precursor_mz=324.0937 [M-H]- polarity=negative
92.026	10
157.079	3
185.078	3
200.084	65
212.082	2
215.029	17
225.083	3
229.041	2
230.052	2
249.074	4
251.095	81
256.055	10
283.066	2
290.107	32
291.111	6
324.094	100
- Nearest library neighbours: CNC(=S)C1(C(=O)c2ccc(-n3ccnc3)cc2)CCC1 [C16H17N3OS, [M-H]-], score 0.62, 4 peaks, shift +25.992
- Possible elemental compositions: C16H15N5OS (+3.8 ppm), C8H16F5N5OS (+4.3 ppm), C7H16ClF4N7O (-9.6 ppm), C8H14ClF2N9O (+9.8 ppm); 58 CHNOPSFCl formulas within 10 ppm
- Composition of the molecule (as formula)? C16H15N5OS
- Main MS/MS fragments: 215.029 C11H7N2OS-, 92.026 C4H2N3-
- Identify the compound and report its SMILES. Cc1c(-c2ccccc2)[nH]c(SCc2nccc(N)n2)nc1=O
- Instrument: Bruker timsTOF Pro 2
- Which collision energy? 20/40/60 eV combined
- CCS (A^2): 179.1
